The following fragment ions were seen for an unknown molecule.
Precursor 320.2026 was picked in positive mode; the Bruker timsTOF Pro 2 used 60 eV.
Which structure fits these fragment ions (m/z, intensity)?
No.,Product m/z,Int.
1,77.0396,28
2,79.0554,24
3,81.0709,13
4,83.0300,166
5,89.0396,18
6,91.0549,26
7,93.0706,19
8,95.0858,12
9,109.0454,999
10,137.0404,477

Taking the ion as [M+H]+, the neutral mass is 320.2026 - 1.0073 = 319.1953 Da.
formula_candidates=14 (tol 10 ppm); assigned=C19H26FNO2; error=+1.8 ppm; rdbe=7
Key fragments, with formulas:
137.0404 C8H6FO+, loss of C11H21NO
109.0454 C7H6F+, loss of C12H21NO2; fluorobenzyl
These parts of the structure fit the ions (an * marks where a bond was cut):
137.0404 *C(=O)c1ccc(C)c(F)c1
109.0454 *c1ccc(C)c(F)c1
Compound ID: 2-[1-(3-fluoro-4-methylbenzoyl)pyrrolidin-2-yl]-4-methylcyclohexan-1-ol; molecular formula C19H26FNO2; SMILES Cc1ccc(C(=O)N2CCCC2C2CC(C)CCC2O)cc1F
